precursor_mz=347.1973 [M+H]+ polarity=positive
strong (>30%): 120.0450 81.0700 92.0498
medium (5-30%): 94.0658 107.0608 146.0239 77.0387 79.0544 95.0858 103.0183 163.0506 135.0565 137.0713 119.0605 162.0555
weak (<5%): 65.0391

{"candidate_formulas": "C19H26N2O4 (+2.2 ppm), C22H25F3 (-2.3 ppm), C17H23FN6O (-5.0 ppm), C12H23FN8O3 (+6.7 ppm), C16H30N2O4S (-7.5 ppm); 39 CHNOPSFCl formulas within 10 ppm", "formula": "C19H26N2O4", "diagnostic_ions": "77.0387 = phenyl", "groups": "carboxylic acid; amide; benzene ring", "smiles": "C1(CC(=O)Nc2ccc(C(=O)NC(C)C)cc2)(C(=O)O)CCCCC1", "instrument": "Bruker timsTOF Pro 2", "collision_energy": "60 eV", "ccs": "194.0"}
